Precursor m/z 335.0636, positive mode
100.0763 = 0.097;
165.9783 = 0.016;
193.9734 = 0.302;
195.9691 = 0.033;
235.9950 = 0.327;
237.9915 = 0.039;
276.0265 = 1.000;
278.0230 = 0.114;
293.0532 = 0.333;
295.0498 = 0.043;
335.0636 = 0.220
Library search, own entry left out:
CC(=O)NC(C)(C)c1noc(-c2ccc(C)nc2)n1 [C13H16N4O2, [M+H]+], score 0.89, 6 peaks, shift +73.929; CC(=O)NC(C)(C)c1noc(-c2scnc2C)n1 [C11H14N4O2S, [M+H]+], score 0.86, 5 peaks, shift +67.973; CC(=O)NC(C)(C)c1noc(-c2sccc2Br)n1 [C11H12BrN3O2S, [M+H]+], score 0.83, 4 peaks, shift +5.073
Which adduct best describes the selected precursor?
[M+H]+
If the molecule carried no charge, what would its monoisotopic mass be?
334.0558
Formula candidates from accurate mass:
C14H14N4O2S2 (+1.5 ppm), C11H10ClF3N6O (+2.0 ppm), C11H20Cl2O7 (-6.8 ppm), C24H8F2 (-9.2 ppm); 110 CHNOPSFCl formulas within 10 ppm
Which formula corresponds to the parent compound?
C14H14N4O2S2
The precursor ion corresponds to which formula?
C14H15N4O2S2+
Which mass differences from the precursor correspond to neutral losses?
C2H2O (ketene) to 293.0532
Inferred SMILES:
CC(=O)NC(C)(C)c1noc(-c2cnc(-c3ccsc3)s2)n1
Which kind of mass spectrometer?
Bruker timsTOF Pro 2
CE:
20 eV
CCS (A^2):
178.0
